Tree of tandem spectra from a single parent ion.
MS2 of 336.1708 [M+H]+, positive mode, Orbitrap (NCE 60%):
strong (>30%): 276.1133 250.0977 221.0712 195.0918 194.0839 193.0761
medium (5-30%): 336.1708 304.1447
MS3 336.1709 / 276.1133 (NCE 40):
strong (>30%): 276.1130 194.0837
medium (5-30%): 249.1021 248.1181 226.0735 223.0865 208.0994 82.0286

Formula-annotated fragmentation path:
C20H22N3O2+, minus C3H8O gives C17H14N3O+
Provide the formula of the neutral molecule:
C20H21N3O2
SMILES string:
COC1CCCN(C(=O)c2ccc(-n3cnc4ccccc43)cc2)C1
